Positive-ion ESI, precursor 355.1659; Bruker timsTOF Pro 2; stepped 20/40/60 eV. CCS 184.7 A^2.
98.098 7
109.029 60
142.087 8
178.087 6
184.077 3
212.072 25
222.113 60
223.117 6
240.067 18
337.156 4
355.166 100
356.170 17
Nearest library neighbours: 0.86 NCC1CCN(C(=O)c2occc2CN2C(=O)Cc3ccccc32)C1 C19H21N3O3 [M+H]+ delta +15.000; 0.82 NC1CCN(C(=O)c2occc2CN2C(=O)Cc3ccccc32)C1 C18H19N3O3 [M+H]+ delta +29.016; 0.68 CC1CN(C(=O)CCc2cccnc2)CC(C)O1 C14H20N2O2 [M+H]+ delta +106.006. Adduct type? [M+H]+. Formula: C20H22N2O4. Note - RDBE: 11. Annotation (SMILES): C1C(C(C)O)CCN1C(=O)c1occc1CN1C(=O)Cc2ccccc21.
